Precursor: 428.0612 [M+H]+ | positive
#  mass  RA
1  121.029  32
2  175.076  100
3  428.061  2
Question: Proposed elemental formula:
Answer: C20H18BrN3O3
Question: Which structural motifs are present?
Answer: amide, benzene ring, aryl bromide
Question: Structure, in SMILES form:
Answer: O=C(NCc1noc(-c2cccc(Br)c2)n1)c1ccc(OCC2CC2)cc1
Question: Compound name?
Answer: N-{[5-(3-bromophenyl)-1,2,4-oxadiazol-3-yl]methyl}-4-(cyclopropylmethoxy)benzamide
Question: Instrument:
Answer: Bruker timsTOF Pro 2
Question: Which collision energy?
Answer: 20 eV
Question: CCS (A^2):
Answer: 203.9
